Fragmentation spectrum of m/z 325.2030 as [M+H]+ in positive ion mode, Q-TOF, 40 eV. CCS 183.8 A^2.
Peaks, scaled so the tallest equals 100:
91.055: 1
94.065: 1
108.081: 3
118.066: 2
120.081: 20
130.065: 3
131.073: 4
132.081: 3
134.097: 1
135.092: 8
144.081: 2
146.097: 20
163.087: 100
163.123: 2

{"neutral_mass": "324.1950", "precursor_ion": "C19H25N4O+", "fragments": "163.087 C9H11N2O+; 146.097 C10H12N+; 135.092 C8H11N2+; 131.073 C9H9N+; 120.081 C8H10N+", "formula": "C19H24N4O", "rdbe": "10", "groups": "amide; pyridine; piperidine; pyrazole", "name": "4-(1-{1H,4H,5H,6H,7H,8H-cyclohepta[c]pyrazole-3-carbonyl}piperidin-3-yl)pyridine", "smiles": "O=C(c1n[nH]c2c1CCCCC2)N1CCCC(c2ccncc2)C1"}
